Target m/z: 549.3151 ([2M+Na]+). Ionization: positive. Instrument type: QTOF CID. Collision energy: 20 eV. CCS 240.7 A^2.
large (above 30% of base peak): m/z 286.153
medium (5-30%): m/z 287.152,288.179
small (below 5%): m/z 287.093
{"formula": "C14H21N3O2", "precursor_ion": "C28H42N6NaO4+", "fragments": "286.153 C14H21N3NaO2+"}
